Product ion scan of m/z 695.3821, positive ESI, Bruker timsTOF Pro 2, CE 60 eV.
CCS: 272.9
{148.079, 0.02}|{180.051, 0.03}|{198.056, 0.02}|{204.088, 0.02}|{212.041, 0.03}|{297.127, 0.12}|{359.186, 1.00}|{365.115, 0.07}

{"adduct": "[2M+Na]+", "neutral_mass": "336.1962", "formula": "C17H25FN4O2", "smiles": "COC1CCC(NC(=O)N2CCN(c3ncccc3F)CC2)CC1"}
